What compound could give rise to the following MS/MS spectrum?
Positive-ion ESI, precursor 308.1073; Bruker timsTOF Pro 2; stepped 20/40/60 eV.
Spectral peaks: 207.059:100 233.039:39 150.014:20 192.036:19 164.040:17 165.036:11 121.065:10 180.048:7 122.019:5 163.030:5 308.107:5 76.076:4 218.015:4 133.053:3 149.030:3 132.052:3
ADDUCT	[M+H]+
FORMULA	C14H17N3O3S
SMILES	COc1ccc(-c2csc(NC(=O)NC(C)CO)n2)cc1
